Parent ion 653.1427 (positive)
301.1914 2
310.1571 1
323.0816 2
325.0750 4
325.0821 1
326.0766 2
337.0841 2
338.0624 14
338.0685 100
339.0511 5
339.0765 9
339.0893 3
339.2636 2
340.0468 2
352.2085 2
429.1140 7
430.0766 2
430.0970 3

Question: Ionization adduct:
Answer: [2M+Na]+
Question: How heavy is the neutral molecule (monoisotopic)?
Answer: 315.0777
Question: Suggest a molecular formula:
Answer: C13H17NO6S
Question: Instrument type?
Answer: Bruker timsTOF Pro 2
Question: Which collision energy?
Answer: 20 eV
Question: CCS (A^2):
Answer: 239.6
